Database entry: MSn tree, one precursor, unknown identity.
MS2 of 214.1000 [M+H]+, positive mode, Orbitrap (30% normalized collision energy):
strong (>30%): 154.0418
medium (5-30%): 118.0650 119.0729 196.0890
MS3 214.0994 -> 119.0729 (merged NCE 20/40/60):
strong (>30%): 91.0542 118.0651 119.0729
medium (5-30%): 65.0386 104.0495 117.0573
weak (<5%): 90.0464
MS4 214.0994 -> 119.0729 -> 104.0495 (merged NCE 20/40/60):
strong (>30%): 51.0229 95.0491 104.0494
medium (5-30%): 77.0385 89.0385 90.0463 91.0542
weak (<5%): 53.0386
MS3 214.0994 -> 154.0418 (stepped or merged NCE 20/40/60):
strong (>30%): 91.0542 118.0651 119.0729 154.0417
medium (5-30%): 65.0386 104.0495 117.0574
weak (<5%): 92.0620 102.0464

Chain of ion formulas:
C11H17ClNO+ -(C3H8ClO)-> C8H9N+ -(CH3)-> C7H6N+
C11H17ClNO+ -(C3H8O)-> C8H9ClN+
1. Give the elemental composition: C11H16ClNO
2. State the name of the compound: Clorprenaline
3. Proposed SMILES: CC(C)NCC(O)c1ccccc1Cl
